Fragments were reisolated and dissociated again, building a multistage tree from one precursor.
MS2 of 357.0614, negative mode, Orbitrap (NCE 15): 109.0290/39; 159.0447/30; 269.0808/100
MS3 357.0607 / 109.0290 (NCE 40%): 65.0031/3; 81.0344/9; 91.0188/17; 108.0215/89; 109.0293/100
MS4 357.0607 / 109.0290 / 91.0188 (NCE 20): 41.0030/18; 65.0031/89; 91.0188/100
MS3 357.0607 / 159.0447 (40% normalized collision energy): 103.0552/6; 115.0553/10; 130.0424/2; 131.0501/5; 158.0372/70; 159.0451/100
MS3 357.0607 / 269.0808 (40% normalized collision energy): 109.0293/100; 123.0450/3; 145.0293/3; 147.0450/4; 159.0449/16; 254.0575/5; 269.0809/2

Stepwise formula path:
C18H13O8-, minus C12H8O6 gives C6H5O2-, minus H2O gives C6H3O-
C18H13O8-, minus C8H6O6 gives C10H7O2-
C18H13O8-, minus C2O4 gives C16H13O4-
ADDUCT: [M-H]-
FORMULA: C18H14O8
SMILES: O=C(O)C=Cc1ccc(O)c(O)c1C(=Cc1ccc(O)c(O)c1)C(=O)O
